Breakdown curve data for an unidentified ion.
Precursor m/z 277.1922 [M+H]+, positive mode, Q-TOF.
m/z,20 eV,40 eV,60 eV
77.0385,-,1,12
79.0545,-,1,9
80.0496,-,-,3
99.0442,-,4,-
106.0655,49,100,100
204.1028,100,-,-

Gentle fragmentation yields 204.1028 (C12H14NO2+) as the main ion, while stronger fragmentation makes 106.0655 (C7H8N+) the main ion.
{"fragments": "204.1028 C12H14NO2+; 106.0655 C7H8N+; 77.0385 C6H5+", "formula": "C16H24N2O2", "smiles": "CCN(CC)Cc1ccc(NC(=O)C2CCOC2)cc1", "name": "N-{4-[(diethylamino)methyl]phenyl}oxolane-3-carboxamide"}
